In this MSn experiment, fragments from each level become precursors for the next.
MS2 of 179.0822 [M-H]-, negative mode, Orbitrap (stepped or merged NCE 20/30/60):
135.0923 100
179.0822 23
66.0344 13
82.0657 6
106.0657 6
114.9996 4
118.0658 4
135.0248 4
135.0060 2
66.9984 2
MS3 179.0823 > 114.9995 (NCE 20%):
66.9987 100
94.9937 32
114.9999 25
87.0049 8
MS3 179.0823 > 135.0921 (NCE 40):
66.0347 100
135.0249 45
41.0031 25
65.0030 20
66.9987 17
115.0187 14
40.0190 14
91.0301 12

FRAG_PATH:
C9H11N2O2- -(CO2)-> C8H11N2-
Formula	C9H12N2O2
Smiles	Cn1nc2c(c1C(=O)O)CCCC2
Name	2-Methyl-4,5,6,7-tetrahydro-2H-indazole-3-carboxylic acid
